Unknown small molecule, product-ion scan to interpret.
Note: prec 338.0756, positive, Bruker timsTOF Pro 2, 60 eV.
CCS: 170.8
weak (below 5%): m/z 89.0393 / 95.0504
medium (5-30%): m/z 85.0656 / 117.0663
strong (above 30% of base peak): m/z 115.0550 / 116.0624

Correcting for [M+H]+, the parent compound comes out at 338.0756 - 1.0073 = 337.0683 Da.
The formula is C16H20BrNO2 (+1.7 ppm, RDBE 7).
Formulas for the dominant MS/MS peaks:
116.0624 C9H8+, loss of C7H13BrNO2
115.0550 C9H7+, loss of C7H14BrNO2
85.0656 C5H9O+, loss of C11H12BrNO
Substructures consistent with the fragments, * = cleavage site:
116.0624 *c1ccccc1C1CC1*
115.0550 *c1ccccc1C1CC1*
85.0656 *OCCC1(*)CC1
Identified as COCCC1(C(=O)NC2CC2c2ccccc2Br)CC1 (molecular formula C16H20BrNO2).
